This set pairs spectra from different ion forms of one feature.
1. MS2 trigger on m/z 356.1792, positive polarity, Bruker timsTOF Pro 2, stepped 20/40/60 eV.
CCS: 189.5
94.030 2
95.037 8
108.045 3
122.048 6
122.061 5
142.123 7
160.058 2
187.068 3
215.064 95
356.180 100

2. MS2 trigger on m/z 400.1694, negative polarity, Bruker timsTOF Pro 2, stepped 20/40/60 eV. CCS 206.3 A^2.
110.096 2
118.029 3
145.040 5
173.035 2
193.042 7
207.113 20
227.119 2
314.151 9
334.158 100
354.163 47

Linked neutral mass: 355.1719 from 356.1792 as [M+H]+, 355.1712 from 400.1694 as [M+HCOO]-
Chemical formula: C17H23F2N3O3. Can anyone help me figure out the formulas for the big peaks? from the [M+HCOO]- precursor, 354.163 C17H22F2N3O3-, 334.158 C17H21FN3O3-, 314.151 C17H20N3O3-, 193.042 C9H6FN2O2-, 145.040 C8H5N2O-. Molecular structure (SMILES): c1(CNC(=O)N2CCOC(C)(C3CC3)C2)ccncc1OCC(F)F.
